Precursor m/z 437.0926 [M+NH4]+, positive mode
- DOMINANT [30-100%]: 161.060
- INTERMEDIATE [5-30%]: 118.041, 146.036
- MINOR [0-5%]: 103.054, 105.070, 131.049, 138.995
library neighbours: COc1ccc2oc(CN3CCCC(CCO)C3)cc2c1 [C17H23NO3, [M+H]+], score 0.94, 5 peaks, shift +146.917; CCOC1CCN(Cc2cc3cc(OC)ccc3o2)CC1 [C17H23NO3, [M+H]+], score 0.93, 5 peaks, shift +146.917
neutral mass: 419.0594
formula: C20H18ClNO5S
groups: amide, sulfone, methoxy, benzene ring, furan, aryl chloride
smiles: COc1cccc2cc(CNC(=O)C3(S(=O)(=O)c4ccc(Cl)cc4)CC3)oc12
instrument: Orbitrap ID-X
collision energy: 60% (normalized)
